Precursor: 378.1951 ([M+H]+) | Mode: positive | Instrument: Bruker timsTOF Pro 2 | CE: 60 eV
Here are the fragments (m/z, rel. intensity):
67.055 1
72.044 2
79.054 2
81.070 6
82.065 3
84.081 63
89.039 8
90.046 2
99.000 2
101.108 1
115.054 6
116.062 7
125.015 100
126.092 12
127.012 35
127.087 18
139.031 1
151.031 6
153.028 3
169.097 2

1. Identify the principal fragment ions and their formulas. 151.031 C9H8Cl+; 127.087 C6H11N2O+; 126.092 C7H12NO+; 125.015 C7H6Cl+; 116.062 C9H8+; 89.039 C7H5+; 84.081 C5H10N+; 81.070 C6H9+
2. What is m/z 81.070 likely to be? C6H9+
3. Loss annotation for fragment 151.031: C11H21N3O2
4. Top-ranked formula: C20H28ClN3O2
5. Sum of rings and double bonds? 8
6. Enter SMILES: CC(=O)N1CCC(NC(=O)NC(c2cccc(Cl)c2)C2CCCC2)CC1
